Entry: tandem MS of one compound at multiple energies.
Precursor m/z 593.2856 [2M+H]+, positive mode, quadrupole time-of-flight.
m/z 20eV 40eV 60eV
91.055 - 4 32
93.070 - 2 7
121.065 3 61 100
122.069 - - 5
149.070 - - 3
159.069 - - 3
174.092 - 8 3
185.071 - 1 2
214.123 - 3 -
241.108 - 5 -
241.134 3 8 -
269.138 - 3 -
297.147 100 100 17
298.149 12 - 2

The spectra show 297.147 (C15H17N6O+) as the strongest signal at low energy, with 121.065 (C8H9O+) taking its place at high energy.
FRAGMENTS: 297.147 C15H17N6O+, 121.065 C8H9O+, 91.055 C7H7+
FORMULA: C15H16N6O
SMILES: COc1ccccc1CN(c1ccc2nnnn2n1)C1CC1
